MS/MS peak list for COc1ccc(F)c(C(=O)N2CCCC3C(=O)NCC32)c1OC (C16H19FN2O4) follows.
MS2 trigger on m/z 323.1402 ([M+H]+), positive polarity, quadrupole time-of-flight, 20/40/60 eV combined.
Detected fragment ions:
(110.016 3) = C6H3FO+; (138.012 5) = C7H3FO2+; (139.019 26) = C7H4FO2+; (140.027 30) = C7H5FO2+; (168.022 17); (183.046 100) = C9H8FO3+; (323.141 9) = C16H20FN2O4+
